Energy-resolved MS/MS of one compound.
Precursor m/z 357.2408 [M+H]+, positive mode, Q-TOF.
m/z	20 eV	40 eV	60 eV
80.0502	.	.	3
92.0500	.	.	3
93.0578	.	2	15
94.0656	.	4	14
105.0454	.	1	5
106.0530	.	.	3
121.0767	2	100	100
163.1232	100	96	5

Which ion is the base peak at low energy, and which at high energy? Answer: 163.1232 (C10H15N2+) and 121.0767 (C7H9N2+), respectively.
Q: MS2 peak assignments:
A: 163.1232 C10H15N2+, 121.0767 C7H9N2+, 94.0656 C6H8N+, 93.0578 C6H7N+
Q: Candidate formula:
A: C19H28N6O
Q: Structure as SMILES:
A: CC(C)N(C)c1ccc(CNCC2CCn3ncc(C(N)=O)c3C2)cn1
